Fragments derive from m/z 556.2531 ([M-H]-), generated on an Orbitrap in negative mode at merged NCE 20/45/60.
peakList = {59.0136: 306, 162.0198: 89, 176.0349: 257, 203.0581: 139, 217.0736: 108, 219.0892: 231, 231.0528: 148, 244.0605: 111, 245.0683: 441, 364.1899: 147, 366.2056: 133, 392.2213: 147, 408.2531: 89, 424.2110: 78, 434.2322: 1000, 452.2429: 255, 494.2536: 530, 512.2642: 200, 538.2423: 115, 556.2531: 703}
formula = C30H39NO9
smiles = CC(=O)OC1CCC2(C)C(CCC(C)C23Cc2c(O)cc4c(c2O3)CN(C(CCC(=O)O)C(=O)O)C4=O)C1(C)C
